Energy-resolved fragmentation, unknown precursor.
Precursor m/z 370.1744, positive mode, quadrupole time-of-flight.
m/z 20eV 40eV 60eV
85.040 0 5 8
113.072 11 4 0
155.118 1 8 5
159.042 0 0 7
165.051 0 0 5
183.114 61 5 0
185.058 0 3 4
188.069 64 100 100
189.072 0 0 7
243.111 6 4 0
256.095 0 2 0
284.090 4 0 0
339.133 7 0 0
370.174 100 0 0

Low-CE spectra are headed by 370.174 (C18H23F3N3O2+); high-CE spectra are headed by 188.069 (C9H9F3N+).
{"adduct": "[M+H]+", "fragments": "188.069 C9H9F3N+; 183.114 C9H15N2O2+; 113.072 C5H9N2O+", "formula": "C18H22F3N3O2", "smiles": "CN1C(=O)CCC(C(=O)N2CCC(N)C2)C1c1ccc(C(F)(F)F)cc1"}
